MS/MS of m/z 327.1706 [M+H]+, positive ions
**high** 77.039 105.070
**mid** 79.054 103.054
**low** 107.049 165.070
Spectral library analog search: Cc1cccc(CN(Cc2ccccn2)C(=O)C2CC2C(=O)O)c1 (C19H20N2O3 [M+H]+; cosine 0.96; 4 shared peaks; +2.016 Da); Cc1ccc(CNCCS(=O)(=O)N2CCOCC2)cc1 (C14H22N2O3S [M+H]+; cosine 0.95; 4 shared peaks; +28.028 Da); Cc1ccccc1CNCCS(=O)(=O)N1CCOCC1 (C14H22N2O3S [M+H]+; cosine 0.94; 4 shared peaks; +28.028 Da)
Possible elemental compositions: C10H24FN6O3P (+0.5 ppm), C19H22N2O3 (+0.9 ppm), C12H22N8OS (-1.2 ppm), C9H23FN8O2S (-4.7 ppm), C11H23FN4O6 (+9.7 ppm); 41 CHNOPSFCl formulas within 10 ppm
Deduce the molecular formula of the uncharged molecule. C19H22N2O3
Parent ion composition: C19H23N2O3+
Give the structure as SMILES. Cc1ccccc1CN(C)C(=O)CNC(=O)COc1ccccc1
Which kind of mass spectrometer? Bruker timsTOF Pro 2
CE: 60 eV
CCS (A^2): 178.1
